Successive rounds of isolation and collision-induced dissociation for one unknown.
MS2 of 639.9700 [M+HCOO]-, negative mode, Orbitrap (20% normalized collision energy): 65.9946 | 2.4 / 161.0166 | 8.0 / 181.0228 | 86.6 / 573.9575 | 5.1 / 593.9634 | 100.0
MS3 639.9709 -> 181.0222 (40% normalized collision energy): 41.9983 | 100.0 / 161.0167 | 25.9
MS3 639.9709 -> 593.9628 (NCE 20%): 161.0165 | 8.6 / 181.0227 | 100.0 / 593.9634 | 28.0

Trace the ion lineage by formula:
C21H15Cl3F6N3O5S- -(CH2O2)-> C20H13Cl3F6N3O3S-
{"formula": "C20H14Cl3F6N3O3S", "smiles": "Cc1cc(C2=NOC(c3cc(Cl)c(Cl)c(Cl)c3)(C(F)(F)F)C2)sc1C(=O)NCC(=O)NCC(F)(F)F", "name": "Lotilaner"}
